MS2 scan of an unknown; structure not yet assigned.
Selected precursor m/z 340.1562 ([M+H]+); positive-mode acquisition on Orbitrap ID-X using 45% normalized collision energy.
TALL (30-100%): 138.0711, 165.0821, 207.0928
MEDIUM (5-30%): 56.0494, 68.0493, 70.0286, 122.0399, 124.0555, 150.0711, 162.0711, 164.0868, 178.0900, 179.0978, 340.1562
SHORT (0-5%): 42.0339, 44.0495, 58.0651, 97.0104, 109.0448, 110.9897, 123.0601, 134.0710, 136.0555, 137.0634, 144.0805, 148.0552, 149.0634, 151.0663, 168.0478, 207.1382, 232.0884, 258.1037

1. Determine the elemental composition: C18H18FN5O
2. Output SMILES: Cc1cn2nc(C(=O)N3CCN(c4ccccc4F)CC3)ccc2n1
